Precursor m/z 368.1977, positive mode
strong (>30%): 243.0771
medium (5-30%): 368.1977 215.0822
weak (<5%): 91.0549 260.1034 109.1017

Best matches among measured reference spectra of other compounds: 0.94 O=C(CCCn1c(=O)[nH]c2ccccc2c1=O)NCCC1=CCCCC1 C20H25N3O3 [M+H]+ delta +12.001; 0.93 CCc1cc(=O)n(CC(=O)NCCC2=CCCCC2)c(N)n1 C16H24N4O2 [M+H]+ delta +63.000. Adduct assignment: [M+H]+. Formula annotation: C21H25N3O3. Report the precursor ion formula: C21H26N3O3+. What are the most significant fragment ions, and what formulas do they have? 243.0771 C13H11N2O3+; 215.0822 C12H11N2O2+. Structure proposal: CC1(C)CN(C(=O)Cn2c(=O)ccn(Cc3ccccc3)c2=O)C1C1CC1. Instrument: Bruker timsTOF Pro 2. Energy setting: 20 eV. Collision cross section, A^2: 188.5.
